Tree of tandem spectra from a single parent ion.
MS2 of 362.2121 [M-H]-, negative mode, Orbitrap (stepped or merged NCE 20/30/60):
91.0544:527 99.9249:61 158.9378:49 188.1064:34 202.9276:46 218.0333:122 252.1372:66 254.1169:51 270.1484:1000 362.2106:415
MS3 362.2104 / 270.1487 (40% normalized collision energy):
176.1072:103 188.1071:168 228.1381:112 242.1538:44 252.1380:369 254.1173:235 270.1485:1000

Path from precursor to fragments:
C24H28NO2-, minus C7H8 gives C17H20NO2-
1. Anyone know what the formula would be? C24H29NO2
2. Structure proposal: CC1(C)CC(=O)C2=C(C1)NC1=C(C(=O)CC(C)(C)C1)C2Cc1ccccc1
3. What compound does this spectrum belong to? 9-Benzyl-3,3,6,6-tetramethyl-3,4,6,7,9,10-hexahydro-1,8(2H,5H)-acridinedione
